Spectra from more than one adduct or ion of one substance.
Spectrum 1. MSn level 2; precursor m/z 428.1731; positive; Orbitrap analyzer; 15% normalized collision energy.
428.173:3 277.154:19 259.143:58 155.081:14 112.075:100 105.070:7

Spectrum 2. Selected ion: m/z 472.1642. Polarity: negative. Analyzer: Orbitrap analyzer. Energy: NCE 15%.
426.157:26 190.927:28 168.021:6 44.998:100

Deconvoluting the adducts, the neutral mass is 427.1658 from 428.1731 as [M+H]+; 427.1660 from 472.1642 as [M+HCOO]-.
1. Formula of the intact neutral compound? C23H26ClN3O3
2. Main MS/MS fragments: from the [M+HCOO]- precursor, 426.157 C23H25ClN3O3-
3. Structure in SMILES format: CC(NC(=O)C1CCN(C(=O)N2CCOc3ccc(Cl)cc32)CC1)c1ccccc1
4. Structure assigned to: 1-(6-CHLORO-3,4-DIHYDRO-2H-1,4-BENZOXAZINE-4-CARBONYL)-N-(1-PHENYLETHYL)PIPERIDINE-4-CARBOXAMIDE
